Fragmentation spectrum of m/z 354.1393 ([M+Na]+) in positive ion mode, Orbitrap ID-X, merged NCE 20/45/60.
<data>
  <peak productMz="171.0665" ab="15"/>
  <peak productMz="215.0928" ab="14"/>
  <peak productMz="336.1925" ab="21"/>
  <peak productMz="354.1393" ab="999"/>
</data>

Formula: C15H20F3N3O2
Groups: amide, piperidine, pyrimidine, trifluoromethyl
Smiles: Cc1cnc(OCC2CCCN(C(=O)CCC(F)(F)F)C2)nc1
